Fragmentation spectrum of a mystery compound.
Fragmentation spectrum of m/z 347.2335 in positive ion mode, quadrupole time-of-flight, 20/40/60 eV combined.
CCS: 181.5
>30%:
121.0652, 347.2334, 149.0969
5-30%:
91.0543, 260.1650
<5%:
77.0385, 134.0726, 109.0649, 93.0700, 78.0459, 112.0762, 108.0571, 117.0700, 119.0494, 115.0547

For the [M+H]+ case the neutral comes to 347.2335 - 1.0073 = 346.2262 Da.
Of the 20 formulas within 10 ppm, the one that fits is C20H30N2O3 (+1.7 ppm, RDBE 7).
Top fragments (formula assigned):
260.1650 C16H22NO2+, loss of morpholine (C4H9NO)
149.0969 C10H13O+, loss of C10H18N2O2
121.0652 C8H9O+, loss of C12H22N2O2
91.0543 C7H7+, loss of C13H24N2O3; benzyl/tropylium
77.0385 C6H5+, loss of C14H26N2O3; phenyl
Pieces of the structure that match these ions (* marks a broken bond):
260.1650 *C(=O)C1CCN(CC(C)c2ccc(OC)cc2)CC1
149.0969 *CC(C)c1ccc(OC)cc1
77.0385 *c1ccc(*)cc1
The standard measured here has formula C20H30N2O3 and structure COc1ccc(C(C)CN2CCC(C(=O)N3CCOCC3)CC2)cc1.
